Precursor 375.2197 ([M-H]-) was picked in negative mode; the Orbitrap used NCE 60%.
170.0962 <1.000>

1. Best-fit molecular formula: C23H28N4O
2. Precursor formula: C23H27N4O-
3. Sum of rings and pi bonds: 12
